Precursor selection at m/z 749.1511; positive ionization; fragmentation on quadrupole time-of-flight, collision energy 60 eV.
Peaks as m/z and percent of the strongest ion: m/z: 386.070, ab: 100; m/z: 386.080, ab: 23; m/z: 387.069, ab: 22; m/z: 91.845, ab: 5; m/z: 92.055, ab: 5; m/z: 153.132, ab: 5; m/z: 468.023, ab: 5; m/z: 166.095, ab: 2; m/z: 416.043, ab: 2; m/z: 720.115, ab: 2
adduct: [2M+Na]+
formula: C17H18ClN3O2S
smiles: CC(C)C(=O)Nc1nc(CC(=O)N2CCc3ccc(Cl)cc32)cs1
